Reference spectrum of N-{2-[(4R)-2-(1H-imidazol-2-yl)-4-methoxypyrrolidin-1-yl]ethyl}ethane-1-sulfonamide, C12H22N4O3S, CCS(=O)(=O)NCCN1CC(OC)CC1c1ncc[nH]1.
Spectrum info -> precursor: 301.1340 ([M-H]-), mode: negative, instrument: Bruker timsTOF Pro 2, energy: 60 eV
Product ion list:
>30%: m/z 78.9738 / 79.9818 / 106.0534 / 107.0613 / 108.0128 / 117.0457 / 132.0562
5-30%: m/z 63.9633 / 91.9815 / 93.0462 / 105.0466 / 119.0609
Collision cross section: 168.6
